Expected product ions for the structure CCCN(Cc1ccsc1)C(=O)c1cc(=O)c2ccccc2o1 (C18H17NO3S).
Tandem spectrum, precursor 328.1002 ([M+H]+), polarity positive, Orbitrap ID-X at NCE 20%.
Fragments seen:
328.0997 (100, C18H18NO3S+), 97.0105 (95, C5H5S+), 147.0438 (21, C9H7O2+), 244.0966 (10, C14H14NO3+), 154.0683 (9, C8H12NS+), 159.0439 (6), 229.0318 (2)
